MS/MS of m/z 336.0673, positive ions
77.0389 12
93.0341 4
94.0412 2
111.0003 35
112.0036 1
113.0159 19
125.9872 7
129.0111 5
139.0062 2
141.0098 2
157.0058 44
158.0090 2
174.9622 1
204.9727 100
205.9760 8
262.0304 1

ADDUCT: [M+H]+
NEUTRAL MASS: 335.0594
FORMULA: C13H18ClNO5S
DIAGNOSTIC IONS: 77.0389 = phenyl
SMILES: CCN(CC(C)C(=O)O)S(=O)(=O)c1ccc(Cl)cc1OC
INSTRUMENT: Bruker timsTOF Pro 2
COLLISION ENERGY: 40 eV
CCS: 166.8
